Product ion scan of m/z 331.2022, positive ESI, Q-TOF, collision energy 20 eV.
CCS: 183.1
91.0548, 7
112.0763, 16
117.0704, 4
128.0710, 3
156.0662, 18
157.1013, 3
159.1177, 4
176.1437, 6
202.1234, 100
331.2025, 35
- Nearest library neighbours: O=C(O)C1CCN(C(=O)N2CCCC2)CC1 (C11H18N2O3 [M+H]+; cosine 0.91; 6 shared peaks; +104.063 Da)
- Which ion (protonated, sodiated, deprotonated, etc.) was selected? [M+H]+
- What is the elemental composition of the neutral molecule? C19H26N2O3
- Molecular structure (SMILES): c1ccc(CC2CCN(C(=O)N3CCC(C(=O)O)CC3)CC2)cc1
